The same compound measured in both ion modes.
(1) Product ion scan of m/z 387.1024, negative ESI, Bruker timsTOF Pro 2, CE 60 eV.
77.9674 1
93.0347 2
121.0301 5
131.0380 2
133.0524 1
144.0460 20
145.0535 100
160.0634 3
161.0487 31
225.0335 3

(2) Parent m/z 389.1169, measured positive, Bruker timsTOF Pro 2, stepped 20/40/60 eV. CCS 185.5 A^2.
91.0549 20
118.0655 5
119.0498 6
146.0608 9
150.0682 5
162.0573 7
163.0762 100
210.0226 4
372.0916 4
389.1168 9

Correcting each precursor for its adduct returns 388.1097 from 387.1024 as [M-H]-, 388.1096 from 389.1169 as [M+H]+.
Question: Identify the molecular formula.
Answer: C19H20N2O5S
Question: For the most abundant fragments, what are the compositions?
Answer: from the [M-H]- precursor, 225.0335 C9H9N2O3S-, 161.0487 C9H7NO2-, 145.0535 C9H7NO-, 144.0460 C9H6NO-, 121.0301 C7H5O2-
Question: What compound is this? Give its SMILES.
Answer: O=C1CCc2cc(S(=O)(=O)NCCc3ccc4c(c3)OCCO4)ccc2N1
